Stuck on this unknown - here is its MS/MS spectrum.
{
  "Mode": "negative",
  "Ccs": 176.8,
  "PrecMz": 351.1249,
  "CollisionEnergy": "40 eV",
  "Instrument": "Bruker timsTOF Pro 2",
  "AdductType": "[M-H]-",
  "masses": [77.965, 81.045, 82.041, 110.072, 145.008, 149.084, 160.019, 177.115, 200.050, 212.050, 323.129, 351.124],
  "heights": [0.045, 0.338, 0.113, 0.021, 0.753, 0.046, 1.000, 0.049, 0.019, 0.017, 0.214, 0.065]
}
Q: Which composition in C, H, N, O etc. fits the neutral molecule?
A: C14H20N6O3S
Q: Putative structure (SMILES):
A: CCn1nccc1N1CCCC(NS(=O)(=O)c2ccnn2C)C1=O
